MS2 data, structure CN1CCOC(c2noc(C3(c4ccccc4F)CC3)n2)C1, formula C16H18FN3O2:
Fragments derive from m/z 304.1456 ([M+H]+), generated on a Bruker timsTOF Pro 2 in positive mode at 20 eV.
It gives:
m/z	norm. int.	label
70.0654	4	C4H8N+
100.0760	100	C5H10NO+
135.0609	6	C9H8F+
163.0557	2
304.1462	89	C16H19FN3O2+
Collision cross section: 179.2
